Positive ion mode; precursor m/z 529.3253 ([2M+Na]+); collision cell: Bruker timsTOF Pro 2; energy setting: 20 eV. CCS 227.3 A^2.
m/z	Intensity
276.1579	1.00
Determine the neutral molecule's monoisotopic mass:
253.1678
What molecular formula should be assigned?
C14H23NO3
